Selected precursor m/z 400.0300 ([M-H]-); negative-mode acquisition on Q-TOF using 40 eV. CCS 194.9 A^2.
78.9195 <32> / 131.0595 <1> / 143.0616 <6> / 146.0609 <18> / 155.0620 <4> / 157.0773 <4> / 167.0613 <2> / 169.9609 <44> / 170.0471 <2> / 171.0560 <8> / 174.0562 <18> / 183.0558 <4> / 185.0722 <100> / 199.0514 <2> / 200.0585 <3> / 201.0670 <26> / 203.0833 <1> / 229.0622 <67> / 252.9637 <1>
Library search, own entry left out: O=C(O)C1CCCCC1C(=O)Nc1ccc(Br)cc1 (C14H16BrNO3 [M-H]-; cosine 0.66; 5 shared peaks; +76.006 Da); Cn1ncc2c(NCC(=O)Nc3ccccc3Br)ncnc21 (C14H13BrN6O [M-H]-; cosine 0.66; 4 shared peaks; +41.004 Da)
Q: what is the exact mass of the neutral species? 401.0375
What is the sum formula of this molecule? C18H16BrN3O3
Which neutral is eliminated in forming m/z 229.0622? C6H6BrN
Identify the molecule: N-(4-bromophenyl)-2-[(2-oxo-1,2,3,4-tetrahydroquinolin-6-yl)formamido]acetamide
Molecular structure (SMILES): O=C(CNC(=O)c1ccc2c(c1)CCC(=O)N2)Nc1ccc(Br)cc1
